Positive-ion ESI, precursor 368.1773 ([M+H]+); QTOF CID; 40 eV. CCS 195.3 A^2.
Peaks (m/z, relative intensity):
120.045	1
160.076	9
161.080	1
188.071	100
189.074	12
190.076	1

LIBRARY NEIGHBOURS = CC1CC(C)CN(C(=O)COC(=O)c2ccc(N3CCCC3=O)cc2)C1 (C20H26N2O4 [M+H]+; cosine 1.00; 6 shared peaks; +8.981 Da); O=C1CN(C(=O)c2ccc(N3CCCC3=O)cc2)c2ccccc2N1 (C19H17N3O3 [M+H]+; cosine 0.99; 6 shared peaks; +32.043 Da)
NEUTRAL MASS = 367.1696
FORMULA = C21H22FN3O2
FRAGMENTS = 188.071 C11H10NO2+; 160.076 C10H10NO+
GROUPS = amide, lactam, aniline nitrogen, benzene ring, piperazine, aryl fluoride
SMILES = O=C(c1ccc(N2CCCC2=O)cc1)N1CCN(c2ccccc2F)CC1
